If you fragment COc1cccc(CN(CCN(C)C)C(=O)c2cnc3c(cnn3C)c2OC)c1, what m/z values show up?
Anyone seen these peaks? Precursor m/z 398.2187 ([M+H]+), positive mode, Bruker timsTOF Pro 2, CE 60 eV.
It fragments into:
m/e        intensity
77.0389    9
78.0461    5
91.0546    40
106.0418   5
121.0651   100
162.0669   4
176.0461   3
Collision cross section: 197.5
